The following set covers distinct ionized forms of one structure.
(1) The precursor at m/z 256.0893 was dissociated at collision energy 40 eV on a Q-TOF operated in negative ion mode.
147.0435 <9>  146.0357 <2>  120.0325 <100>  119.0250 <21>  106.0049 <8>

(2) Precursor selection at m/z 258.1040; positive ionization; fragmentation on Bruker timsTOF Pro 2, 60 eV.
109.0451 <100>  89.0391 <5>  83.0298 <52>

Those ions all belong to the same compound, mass 257.0966 from 256.0893 as [M-H]-; 257.0967 from 258.1040 as [M+H]+.
{"formula": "C14H12FN3O", "fragments": "from the [M-H]- precursor, 147.0435 C7H5N3O-, 120.0325 C6H4N2O-, 119.0250 C6H3N2O-, 106.0049 C4N3O-", "smiles": "C=C(C)c1nc(C#N)c(NCc2ccc(F)cc2)o1"}
